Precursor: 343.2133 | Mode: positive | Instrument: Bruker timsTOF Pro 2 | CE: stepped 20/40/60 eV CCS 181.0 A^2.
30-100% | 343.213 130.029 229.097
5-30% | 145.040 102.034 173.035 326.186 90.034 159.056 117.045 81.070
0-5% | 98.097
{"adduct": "[M+H]+", "formula": "C19H26N4O2", "smiles": "CC(C)Cn1nc(C(=O)N2CC(CN)CC2C)c2ccccc2c1=O"}
